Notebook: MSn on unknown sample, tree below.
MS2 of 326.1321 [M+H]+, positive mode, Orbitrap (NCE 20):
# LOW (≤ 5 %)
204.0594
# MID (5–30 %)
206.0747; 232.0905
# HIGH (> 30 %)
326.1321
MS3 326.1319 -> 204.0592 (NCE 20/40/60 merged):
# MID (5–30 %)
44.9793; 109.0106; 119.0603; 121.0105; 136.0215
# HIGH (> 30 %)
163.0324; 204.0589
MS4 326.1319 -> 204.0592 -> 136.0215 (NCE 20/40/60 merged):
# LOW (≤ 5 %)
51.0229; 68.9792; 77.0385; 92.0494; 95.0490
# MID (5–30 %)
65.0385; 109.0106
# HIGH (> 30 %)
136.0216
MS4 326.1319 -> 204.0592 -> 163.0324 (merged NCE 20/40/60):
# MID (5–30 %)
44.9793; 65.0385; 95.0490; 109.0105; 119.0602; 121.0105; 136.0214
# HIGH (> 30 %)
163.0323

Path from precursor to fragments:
C18H20N3OS+ -(C8H10O)-> C10H10N3S+ -(C2H3N)-> C8H7N2S+
Q: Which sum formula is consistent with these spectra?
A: C18H19N3OS
Q: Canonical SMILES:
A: Cc1cccc(-n2c(C)nnc2SCCOc2ccccc2)c1
